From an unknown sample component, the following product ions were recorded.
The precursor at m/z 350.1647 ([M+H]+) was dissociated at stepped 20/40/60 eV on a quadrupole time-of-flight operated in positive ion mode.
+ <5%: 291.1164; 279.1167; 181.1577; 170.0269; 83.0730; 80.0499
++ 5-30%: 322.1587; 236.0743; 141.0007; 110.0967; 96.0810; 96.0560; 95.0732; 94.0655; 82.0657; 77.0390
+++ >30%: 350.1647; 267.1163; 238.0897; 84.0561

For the [M+H]+ case the neutral comes to 350.1647 - 1.0073 = 349.1574 Da.
52 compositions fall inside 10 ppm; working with C16H23N5O2S (+0.5 ppm; RDBE 8).
Annotated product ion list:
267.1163 C13H19N2O2S+, loss of C3H5N3
238.0897 C12H16NO2S+, loss of C4H8N4
236.0743 C12H14NO2S+, loss of C4H10N4
141.0007 C6H5O2S+, loss of C10H19N5
96.0560 C4H6N3+, loss of C12H18N2O2S
95.0732 C6H9N+, loss of C10H15N4O2S
94.0655 C6H8N+, loss of C10H16N4O2S
84.0561 C3H6N3+, loss of C13H18N2O2S
77.0390 C6H5+, loss of C10H19N5O2S; phenyl
Conclusion: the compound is N(Cc1cnnn1C)CC1CCN(S(=O)(=O)c2ccccc2)CC1, formula C16H23N5O2S.
A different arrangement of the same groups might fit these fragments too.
